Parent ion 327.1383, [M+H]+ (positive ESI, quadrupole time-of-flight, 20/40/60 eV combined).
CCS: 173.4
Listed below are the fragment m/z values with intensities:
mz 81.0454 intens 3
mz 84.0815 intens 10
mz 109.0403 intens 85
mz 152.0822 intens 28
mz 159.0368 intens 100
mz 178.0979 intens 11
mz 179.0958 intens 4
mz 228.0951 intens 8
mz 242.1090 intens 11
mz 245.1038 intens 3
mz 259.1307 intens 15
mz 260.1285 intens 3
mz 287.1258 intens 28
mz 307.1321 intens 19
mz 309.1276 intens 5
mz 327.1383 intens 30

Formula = C13H16F2N6O2
Smiles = Cc1cc(C(=O)N2CCCCC2c2nc(=O)[nH][nH]2)nn1C(F)F
